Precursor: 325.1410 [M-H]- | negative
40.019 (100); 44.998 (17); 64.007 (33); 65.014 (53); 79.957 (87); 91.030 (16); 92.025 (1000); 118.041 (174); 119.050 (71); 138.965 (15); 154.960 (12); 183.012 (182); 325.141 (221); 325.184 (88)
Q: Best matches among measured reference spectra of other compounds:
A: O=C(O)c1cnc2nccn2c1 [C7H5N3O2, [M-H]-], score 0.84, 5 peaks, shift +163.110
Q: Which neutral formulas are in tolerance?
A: C14H28FO3PS (+0.6 ppm), C16H18N6O2 (-2.6 ppm), C14H27ClO6 (-4.1 ppm); 25 CHNOPSFCl formulas within 5 ppm
Q: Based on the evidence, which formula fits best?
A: C16H18N6O2
Q: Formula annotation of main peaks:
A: 118.041 C6H4N3-; 92.025 C4H2N3-
Q: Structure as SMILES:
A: n1(C)nc(C2CCCOC2)cc1NC(=O)c1nccn2ccnc12
Q: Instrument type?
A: Orbitrap ID-X, MSn scans merged into one pseudo-MS2
Q: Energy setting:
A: NCE 20/40/45/60 merged
